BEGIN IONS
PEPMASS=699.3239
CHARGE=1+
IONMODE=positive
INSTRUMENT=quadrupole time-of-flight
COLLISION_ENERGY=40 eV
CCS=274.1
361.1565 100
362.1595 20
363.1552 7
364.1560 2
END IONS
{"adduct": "[2M+Na]+", "neutral_mass": "338.1664", "formula": "C17H26N2O3S"}
